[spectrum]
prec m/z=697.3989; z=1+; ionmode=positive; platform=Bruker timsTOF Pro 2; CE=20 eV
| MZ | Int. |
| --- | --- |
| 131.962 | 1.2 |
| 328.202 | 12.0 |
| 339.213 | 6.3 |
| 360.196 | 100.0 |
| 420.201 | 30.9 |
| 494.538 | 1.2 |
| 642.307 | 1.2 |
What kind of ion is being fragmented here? [2M+Na]+. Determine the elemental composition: C19H28FNO3.
